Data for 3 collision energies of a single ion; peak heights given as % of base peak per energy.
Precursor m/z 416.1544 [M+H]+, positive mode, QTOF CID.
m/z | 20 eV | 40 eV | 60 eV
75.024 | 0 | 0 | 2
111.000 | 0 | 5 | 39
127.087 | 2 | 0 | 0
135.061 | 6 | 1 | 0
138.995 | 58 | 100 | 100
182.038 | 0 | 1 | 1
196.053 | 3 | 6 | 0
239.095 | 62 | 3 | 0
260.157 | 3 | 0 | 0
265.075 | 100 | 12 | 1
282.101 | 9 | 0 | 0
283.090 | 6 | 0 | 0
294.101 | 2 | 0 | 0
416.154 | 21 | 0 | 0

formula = C22H23ClFN3O2
smiles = O=C(NC1CC1c1cccc(F)c1)N1CCCN(C(=O)c2ccc(Cl)cc2)CC1
name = 4-(4-chlorobenzoyl)-N-[(1R,2S)-2-(3-fluorophenyl)cyclopropyl]-1,4-diazepane-1-carboxamide
